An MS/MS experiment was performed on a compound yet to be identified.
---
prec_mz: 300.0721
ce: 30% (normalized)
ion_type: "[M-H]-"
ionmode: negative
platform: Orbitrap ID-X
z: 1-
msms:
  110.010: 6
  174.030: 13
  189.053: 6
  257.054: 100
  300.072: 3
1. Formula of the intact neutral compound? C11H10F3N5O2
2. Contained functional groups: amide; methoxy; benzene ring; trifluoromethyl
3. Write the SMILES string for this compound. c1cccc(C(F)(F)F)c1C(OC)C(=O)Nc1nn[nH]n1
